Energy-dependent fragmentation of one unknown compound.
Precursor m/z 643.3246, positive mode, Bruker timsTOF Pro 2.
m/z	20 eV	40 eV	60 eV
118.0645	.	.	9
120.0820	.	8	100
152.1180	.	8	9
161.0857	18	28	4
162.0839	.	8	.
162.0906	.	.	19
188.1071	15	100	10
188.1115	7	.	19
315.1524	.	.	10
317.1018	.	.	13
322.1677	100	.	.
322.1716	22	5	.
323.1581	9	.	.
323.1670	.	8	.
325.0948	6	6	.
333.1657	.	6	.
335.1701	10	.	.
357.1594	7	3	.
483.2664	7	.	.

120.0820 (C8H10N+) becomes the base peak at high energy, while 322.1677 (C18H20N5O+) holds that role at low energy.
{"adduct": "[2M+H]+", "fragments": "322.1677 C18H20N5O+; 188.1071 C12H14NO+; 162.0906 C10H12NO+; 161.0857 C10H11NO+; 120.0820 C8H10N+", "formula": "C18H19N5O", "smiles": "O=C(Nc1ccc(C(C)Nc2nc(C)cc(C#N)n2)cc1)C1CC1"}
